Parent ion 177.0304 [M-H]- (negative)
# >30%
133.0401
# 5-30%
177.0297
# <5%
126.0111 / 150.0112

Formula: C8H6N2O3
Instrument: Orbitrap ID-X
Collision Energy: NCE 30
